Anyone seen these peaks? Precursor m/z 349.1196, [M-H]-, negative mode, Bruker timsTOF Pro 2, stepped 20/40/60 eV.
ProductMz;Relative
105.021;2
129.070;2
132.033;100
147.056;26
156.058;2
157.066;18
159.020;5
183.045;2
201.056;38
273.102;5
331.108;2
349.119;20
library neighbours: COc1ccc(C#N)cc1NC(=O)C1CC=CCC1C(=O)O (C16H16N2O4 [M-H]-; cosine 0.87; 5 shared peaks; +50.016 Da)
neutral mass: 350.1267
formula: C20H18N2O4
fragments: 201.056 C12H9O3-, 147.056 C8H7N2O-, 132.033 C7H4N2O-
smiles: O=C(CC1(C(=O)O)Cc2ccccc2C1)Nc1cc(C#N)ccc1OC
